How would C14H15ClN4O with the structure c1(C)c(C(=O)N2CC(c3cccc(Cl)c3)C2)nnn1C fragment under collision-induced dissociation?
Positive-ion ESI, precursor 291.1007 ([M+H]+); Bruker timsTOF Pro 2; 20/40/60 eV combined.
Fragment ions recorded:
[
96.045 = 37
97.077 = 29
98.061 = 26
109.077 = 19
110.084 = 36
115.055 = 38 [C9H7+]
116.063 = 26 [C9H8+]
124.051 = 24 [C5H6N3O+]
125.016 = 100 [C7H6Cl+]
125.072 = 23
151.032 = 44 [C9H8Cl+]
180.058 = 26
234.069 = 33
235.101 = 31
263.095 = 32
291.102 = 24 [C14H16ClN4O+]
]
CCS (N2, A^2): 170.9
